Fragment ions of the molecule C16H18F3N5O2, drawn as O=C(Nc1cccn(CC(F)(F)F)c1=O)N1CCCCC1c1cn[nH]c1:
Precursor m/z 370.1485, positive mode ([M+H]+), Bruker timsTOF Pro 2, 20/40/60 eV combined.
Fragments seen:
**Mid-size peaks [5–30 %]** 219.038 [C8H6F3N2O2+] 173.052 [C7H7F2N2O+] 152.119 135.092 [C8H11N2+] 107.061 [C6H7N2+] 81.045 [C4H5N2+]
**Big peaks [> 30 %]** 193.059 [C7H8F3N2O+] 178.098
CCS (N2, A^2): 181.0
